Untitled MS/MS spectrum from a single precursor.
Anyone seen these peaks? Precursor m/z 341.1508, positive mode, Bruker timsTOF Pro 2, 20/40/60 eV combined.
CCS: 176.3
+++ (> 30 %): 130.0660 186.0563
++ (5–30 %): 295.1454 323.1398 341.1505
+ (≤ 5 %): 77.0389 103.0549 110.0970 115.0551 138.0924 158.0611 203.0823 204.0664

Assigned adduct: [M+H]+. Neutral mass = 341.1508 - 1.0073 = 340.1435 Da.
Considering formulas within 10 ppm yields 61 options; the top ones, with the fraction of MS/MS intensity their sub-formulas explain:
C12H20N8O2S +1.6 ppm, 100%
C19H20N2O4 +3.6 ppm, 100%
C13H21N6O3P +6.6 ppm, 100%
Candidate C19H20N2O4 preferred (+3.6 ppm, RDBE 11); candidates such as C12H20N8O2S achieve the same coverage only with more heteroatom kinds.
Top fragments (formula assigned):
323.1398 C19H19N2O3+, loss of water (H2O)
295.1454 C18H19N2O2+, loss of formic acid (or H2O + CO) (CH2O2)
186.0563 C11H8NO2+, loss of C8H13NO2
130.0660 C9H8N+, loss of C10H13NO4
103.0549 C8H7+, loss of C11H14N2O4
Candidate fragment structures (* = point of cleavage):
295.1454 *C12CCCC1CN(C(=O)c1c(O)nc3ccccc3c1C)C2
186.0563 *C(=O)c1c(O)nc2ccccc2c1C
Taken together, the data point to Oc1nc2ccccc2c(C)c1C(=O)N1CC2CCCC2(C(=O)O)C1 (C19H20N2O4).
